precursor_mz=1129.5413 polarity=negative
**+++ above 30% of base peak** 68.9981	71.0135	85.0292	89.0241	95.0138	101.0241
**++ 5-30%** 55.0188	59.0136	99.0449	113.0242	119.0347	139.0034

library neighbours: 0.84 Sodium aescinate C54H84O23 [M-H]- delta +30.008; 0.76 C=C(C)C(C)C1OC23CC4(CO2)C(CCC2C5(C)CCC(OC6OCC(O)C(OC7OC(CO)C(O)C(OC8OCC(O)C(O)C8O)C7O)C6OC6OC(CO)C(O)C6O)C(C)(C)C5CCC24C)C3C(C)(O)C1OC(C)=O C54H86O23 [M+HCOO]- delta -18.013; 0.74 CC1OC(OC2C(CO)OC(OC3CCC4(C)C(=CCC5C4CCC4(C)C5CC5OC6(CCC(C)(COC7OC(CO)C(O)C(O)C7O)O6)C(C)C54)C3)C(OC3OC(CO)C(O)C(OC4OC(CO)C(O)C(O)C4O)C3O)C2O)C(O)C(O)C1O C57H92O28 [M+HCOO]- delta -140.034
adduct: [M-H]-
formula: C55H86O24
fragments: 113.0242 C5H5O3-; 101.0241 C4H5O3-; 95.0138 C5H3O2-; 89.0241 C3H5O3-; 85.0292 C4H5O2-; 71.0135 C3H3O2-; 68.9981 C3HO2-; 55.0188 C3H3O-
np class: Terpenoids; Triterpenoids
smiles: CC=C(C)C(=O)OC1C(O)C2(COC(C)=O)C(O)CC3(C)C(=CCC4C5(C)CCC(OC6OC(C(=O)O)C(OC7OC(CO)C(O)C(O)C7O)C(O)C6OC6OC(CO)C(O)C(O)C6O)C(C)(CO)C5CCC43C)C2CC1(C)C
reported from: Aesculus chinensis, Aesculus hippocastanum
instrument: Orbitrap ID-X, MSn scans merged into one pseudo-MS2
collision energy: stepped or merged NCE 20/30/40/60
